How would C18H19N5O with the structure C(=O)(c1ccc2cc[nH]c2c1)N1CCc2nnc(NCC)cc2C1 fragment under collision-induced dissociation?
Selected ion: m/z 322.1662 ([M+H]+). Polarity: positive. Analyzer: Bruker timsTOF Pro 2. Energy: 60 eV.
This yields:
30-100%:
116.0502
5-30%:
144.0448 / 89.0393
Collision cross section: 185.2
